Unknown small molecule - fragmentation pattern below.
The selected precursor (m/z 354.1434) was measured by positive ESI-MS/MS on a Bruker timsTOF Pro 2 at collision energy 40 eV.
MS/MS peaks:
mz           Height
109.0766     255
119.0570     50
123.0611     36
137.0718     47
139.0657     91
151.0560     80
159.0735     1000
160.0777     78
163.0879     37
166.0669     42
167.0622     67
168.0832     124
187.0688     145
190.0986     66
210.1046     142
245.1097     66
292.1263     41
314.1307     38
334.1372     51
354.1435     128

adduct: [M+H]+
formula: C17H18F3N3O2
smiles: Cc1nn(C(F)F)c(C)c1CC(=O)N1CCOc2cccc(F)c2C1
